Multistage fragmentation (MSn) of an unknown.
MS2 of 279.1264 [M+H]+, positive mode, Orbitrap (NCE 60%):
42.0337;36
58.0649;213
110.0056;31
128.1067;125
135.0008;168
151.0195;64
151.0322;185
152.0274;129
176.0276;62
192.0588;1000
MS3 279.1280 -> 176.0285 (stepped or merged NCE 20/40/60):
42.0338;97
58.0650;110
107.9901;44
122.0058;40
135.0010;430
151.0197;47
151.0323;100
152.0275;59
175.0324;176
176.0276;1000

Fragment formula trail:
C13H19N4OS+ -(C5H13NO)-> C8H6N3S+
formula: C13H18N4OS
smiles: CC(CN1CCOCC1)Nc1ncnc2sccc12
